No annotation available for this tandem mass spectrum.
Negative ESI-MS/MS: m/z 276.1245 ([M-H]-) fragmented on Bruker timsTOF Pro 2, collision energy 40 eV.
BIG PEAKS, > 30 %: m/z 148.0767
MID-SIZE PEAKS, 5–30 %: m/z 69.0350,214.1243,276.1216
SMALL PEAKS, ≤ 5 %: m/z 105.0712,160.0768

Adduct [M-H]- -> M = 276.1245 + 1.0073 = 277.1318 Da
Against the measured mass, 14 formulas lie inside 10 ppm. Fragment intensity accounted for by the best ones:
C15H19NO4 +1.3 ppm, 100%
C16H15N5 -3.5 ppm, 100%
C9H20N5O3P +5.1 ppm, 100%
C8H16FN7O3 +6.9 ppm, 100%
Candidates C15H19NO4 and C16H15N5 explain the spectrum equally; C15H19NO4 is correct (+1.3 ppm, RDBE 7).
Subformula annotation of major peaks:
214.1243 C14H16NO-, loss of CH2O3
160.0768 C10H10NO-, loss of C5H8O3
148.0767 C9H10NO-, loss of C6H8O3
69.0350 C4H5O-, loss of C11H13NO3
Substructure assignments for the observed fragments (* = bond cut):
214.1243 *C1(*)CCN(C(=O)c2ccc(C)c(C)c2)CC1
148.0767 *N(*)C(=O)c1ccc(C)c(C)c1
On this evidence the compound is 1-(3,4-dimethylbenzoyl)-4-hydroxypiperidine-4-carboxylic acid (C15H19NO4), SMILES Cc1ccc(C(=O)N2CCC(O)(C(=O)O)CC2)cc1C.
